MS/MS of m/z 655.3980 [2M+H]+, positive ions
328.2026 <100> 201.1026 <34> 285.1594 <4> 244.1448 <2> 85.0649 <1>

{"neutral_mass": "327.1947", "formula": "C19H25N3O2", "precursor_ion": "C38H51N6O4+", "rdbe": "9", "groups": "amide, primary amine, benzene ring, indole, morpholine", "smiles": "NCCCn1ccc2cc(C(=O)N3CCOCC34CCC4)ccc21", "instrument": "Bruker timsTOF Pro 2", "collision_energy": "stepped 20/40/60 eV", "ccs": "257.5"}
